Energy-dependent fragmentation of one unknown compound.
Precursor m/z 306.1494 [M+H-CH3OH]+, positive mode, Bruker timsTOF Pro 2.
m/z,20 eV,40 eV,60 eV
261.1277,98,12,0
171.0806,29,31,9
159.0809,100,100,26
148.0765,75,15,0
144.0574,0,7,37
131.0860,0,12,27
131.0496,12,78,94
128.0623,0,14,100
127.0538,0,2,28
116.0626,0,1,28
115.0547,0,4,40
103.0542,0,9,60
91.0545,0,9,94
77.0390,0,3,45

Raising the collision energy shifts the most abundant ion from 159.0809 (C11H11O+) to 128.0623 (C10H8+).
fragments	159.0809 C11H11O+, 148.0765 C9H10NO+, 144.0574 C10H8O+, 131.0860 C10H11+, 131.0496 C9H7O+, 128.0623 C10H8+, 127.0538 C10H7+, 116.0626 C9H8+
formula	C21H23NO3
smiles	COCc1cccc(CC(=O)NC(C)c2oc3ccccc3c2C)c1
name	2-[3-(methoxymethyl)phenyl]-N-[(1S)-1-(3-methyl-1-benzofuran-2-yl)ethyl]acetamide
